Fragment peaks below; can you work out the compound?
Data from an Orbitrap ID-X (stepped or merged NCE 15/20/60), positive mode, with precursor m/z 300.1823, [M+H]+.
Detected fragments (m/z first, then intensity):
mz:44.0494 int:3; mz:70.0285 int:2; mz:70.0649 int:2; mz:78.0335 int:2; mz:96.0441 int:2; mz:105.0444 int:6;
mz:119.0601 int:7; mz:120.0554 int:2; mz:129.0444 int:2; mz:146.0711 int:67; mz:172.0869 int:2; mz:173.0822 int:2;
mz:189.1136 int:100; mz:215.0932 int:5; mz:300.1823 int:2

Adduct [M+H]+ -> M = 300.1823 - 1.0073 = 299.1750 Da
5 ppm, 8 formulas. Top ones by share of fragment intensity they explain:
C8H23ClFN9 +0.4 ppm, 4%
C16H21N5O +1.4 ppm, 100%
C13H22FN5O2 -2.4 ppm, 15%
C14H26N3O2P -4.1 ppm, 15%
C15H26ClN3O -4.7 ppm, 5%
Best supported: C16H21N5O, mass error +1.4 ppm, RDBE 9.
Consistent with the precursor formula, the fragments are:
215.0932 C11H11N4O+, loss of C5H11N
189.1136 C10H13N4+, loss of C6H9NO
146.0711 C8H8N3+, loss of C8H14N2O
119.0601 C7H7N2+, loss of C9H15N3O
105.0444 C6H5N2+, loss of C10H17N3O
Match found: C16H21N5O / N#Cc1cccnc1N1CCN(C(=O)NCC2CCC2)CC1
